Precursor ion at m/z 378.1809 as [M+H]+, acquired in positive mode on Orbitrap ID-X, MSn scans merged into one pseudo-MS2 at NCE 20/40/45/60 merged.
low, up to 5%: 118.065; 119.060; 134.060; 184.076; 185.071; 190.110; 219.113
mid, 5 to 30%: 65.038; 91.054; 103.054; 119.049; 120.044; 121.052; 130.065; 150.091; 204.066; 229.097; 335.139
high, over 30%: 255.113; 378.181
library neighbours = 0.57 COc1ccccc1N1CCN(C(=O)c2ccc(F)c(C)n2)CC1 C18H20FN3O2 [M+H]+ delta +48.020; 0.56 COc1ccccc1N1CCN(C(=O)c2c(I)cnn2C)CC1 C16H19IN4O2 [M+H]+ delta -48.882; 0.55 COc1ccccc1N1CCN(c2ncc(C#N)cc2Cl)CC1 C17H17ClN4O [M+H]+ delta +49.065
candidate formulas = C22H23N3O3 (-0.8 ppm), C12H29FN3O7P (+2.4 ppm), C15H20FN9O2 (+3.2 ppm); 33 CHNOPSFCl formulas within 5 ppm
formula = C22H23N3O3
fragments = 335.139 C20H19N2O3+, 255.113 C15H15N2O2+, 119.049 C8H7O+
smiles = COc1ccccc1N1CCN(C(=O)c2cc(-c3ccc(C)cc3)on2)CC1
name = 1-(2-methoxyphenyl)-4-{[5-(4-methylphenyl)-3-isoxazolyl]carbonyl}piperazine
